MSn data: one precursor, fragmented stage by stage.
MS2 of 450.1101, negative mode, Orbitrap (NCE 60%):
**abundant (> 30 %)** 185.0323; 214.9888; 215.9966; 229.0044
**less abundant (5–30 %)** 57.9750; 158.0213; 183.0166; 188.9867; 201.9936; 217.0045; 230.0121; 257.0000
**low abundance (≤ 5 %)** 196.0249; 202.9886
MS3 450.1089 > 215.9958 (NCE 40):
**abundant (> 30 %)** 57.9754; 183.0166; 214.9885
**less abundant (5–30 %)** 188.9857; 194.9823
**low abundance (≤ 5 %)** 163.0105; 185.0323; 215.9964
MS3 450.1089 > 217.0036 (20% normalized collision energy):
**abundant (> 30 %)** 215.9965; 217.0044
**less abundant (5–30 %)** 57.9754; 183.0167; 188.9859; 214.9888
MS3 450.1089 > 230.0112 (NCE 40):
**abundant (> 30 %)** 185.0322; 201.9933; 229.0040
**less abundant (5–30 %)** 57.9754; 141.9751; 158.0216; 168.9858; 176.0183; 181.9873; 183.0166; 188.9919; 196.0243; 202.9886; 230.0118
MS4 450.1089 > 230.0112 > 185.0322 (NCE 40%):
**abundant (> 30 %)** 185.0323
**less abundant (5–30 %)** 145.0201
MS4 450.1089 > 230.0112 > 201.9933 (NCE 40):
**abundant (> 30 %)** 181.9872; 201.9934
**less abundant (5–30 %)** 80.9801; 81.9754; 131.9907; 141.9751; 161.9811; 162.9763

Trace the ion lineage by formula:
C21H19F3N3O3S- -(C13H15NO3)-> C8H4F3N2S-
{"adduct": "[M-H]-", "formula": "C21H20F3N3O3S", "smiles": "COc1cc2c(cc1OC)CN(C(=O)CSc1nc(C)cc(C(F)(F)F)c1C#N)CC2"}
